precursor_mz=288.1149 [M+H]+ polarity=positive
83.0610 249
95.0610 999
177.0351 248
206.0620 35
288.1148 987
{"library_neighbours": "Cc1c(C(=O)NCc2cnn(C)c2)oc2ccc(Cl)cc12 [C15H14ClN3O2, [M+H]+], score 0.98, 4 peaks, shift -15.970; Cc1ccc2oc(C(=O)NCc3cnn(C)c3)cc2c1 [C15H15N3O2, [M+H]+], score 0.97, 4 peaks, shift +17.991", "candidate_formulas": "C12H15F2N3O3 (-1.8 ppm), C15H14FN3O2 (+2.2 ppm), C9H16F3N3O4 (-5.8 ppm), C18H13N3O (+6.1 ppm), C8H11F2N9O (+7.5 ppm); 30 CHNOPSFCl formulas within 10 ppm", "formula": "C15H14FN3O2", "fragments": "206.0620 C11H9FNO2+; 177.0351 C10H6FO2+; 83.0610 C4H7N2+", "smiles": "Cc1c(C(=O)NCc2cnn(C)c2)oc2c(F)cccc12", "instrument": "Bruker timsTOF Pro 2", "collision_energy": "20 eV", "ccs": "175.6"}
